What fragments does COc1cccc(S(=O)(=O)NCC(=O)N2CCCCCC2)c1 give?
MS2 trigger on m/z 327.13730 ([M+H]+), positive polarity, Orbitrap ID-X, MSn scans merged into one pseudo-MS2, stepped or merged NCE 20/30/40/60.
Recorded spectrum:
[41.03858,6] "C3H5+"
[55.05412,73] "C4H7+"
[77.03843,10] "C6H5+"
[83.08536,15] "C6H11+"
[92.02551,14] "C6H4O+"
[95.04889,15] "C6H7O+"
[98.09624,10] "C6H12N+"
[100.11186,43] "C6H14N+"
[105.04447,6]
[125.05946,43]
[126.09110,78] "C7H12NO+"
[135.05507,15]
[171.01102,15] "C7H7O3S+"
[200.03746,8] "C8H10NO3S+"
[309.12711,20] "C15H21N2O3S+"
[327.13747,100] "C15H23N2O4S+"
